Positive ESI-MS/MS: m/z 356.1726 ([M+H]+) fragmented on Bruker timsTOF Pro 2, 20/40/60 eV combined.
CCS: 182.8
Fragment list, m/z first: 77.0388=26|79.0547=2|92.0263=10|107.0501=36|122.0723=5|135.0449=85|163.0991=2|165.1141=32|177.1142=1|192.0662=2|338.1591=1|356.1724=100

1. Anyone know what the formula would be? C18H21N5O3
2. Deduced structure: COc1cccc(C(=O)NCC(=O)N2CCn3c(nnc3C3CC3)C2)c1
